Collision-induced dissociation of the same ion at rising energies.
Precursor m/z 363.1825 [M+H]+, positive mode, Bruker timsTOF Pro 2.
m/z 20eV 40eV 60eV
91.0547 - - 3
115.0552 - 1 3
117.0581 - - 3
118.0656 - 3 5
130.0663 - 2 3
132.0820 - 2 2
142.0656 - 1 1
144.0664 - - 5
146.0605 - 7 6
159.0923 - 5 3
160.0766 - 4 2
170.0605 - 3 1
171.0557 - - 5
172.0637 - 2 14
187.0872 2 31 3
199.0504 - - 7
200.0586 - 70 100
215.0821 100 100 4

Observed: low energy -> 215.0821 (C12H11N2O2+) base peak; high energy -> 200.0586 (C11H8N2O2+) base peak.
Q: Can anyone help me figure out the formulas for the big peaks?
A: 215.0821 C12H11N2O2+; 200.0586 C11H8N2O2+; 187.0872 C11H11N2O+; 172.0637 C10H8N2O+
Q: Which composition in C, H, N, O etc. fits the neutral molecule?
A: C21H22N4O2
Q: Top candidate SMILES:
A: COc1ccccc1-c1nn(C)cc1C(=O)N1CCN(C)c2ccccc21
